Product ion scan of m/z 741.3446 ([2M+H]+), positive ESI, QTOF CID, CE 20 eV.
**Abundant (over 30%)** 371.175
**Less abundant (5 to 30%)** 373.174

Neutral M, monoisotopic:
370.1675
Which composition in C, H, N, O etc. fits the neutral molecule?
C16H26N4O4S
double_bond_equivalents:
6
